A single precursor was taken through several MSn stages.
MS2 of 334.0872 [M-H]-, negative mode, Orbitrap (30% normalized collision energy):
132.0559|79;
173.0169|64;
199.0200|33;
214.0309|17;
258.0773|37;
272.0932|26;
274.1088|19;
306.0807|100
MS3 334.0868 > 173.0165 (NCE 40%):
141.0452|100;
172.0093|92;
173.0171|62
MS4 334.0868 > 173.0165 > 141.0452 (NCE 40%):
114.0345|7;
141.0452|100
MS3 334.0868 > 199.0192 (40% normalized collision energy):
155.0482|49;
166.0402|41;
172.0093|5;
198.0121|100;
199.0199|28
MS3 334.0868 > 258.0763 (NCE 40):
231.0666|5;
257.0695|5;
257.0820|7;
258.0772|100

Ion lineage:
C16H12N7S- -(C7H7N5)-> C9H5N2S- -(S)-> C9H5N2-
- Molecular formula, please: C16H13N7S
- Tentative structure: Cc1cccnc1Nc1nc(-c2cccc(-n3cnnn3)c2)cs1
